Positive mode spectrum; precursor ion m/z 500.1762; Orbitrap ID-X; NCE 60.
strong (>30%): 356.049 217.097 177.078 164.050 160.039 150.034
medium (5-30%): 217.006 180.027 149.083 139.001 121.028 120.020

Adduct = [M+H]+
Candidate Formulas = C24H26FN5O4S (-0.1 ppm), C21H31Cl2N7OS (+0.3 ppm), C22H28F3N5OS2 (+0.4 ppm), C26H27ClF5NO (-2.4 ppm), C20H35Cl2F4NO2S (-2.5 ppm); 174 CHNOPSFCl formulas within 5 ppm
Formula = C24H26FN5O4S
Fragments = 217.006 C10H5N2O2S+, 121.028 C7H5O2+
Class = Benzenoids > Benzene and substituted derivatives > Anilides
Smiles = c1cc(OCc2nnc(C(=O)Nc3ccccc3F)s2)ccc1C(=O)NCCCN1CCOCC1
Name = N-(2-FLUOROPHENYL)-5-[(4-{[3-(MORPHOLIN-4-YL)PROPYL]CARBAMOYL}PHENOXY)METHYL]-1,3,4-THIADIAZOLE-2-CARBOXAMIDE
